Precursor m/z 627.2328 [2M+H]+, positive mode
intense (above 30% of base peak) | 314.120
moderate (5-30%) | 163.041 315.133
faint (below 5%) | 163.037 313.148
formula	C15H17F2NO4
rdbe	7
groups	amide, alcohol, benzene ring, piperidine
smiles	O=C(c1ccc2c(c1)OCCO2)N1CCC(O)(C(F)F)CC1
instrument	Bruker timsTOF Pro 2
collision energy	40 eV
ccs	239.9
